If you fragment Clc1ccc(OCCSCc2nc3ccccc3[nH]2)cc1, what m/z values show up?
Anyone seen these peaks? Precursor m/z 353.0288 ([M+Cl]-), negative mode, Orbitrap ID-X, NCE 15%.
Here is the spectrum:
126.9949,100;
189.0479,56;
317.0505,95
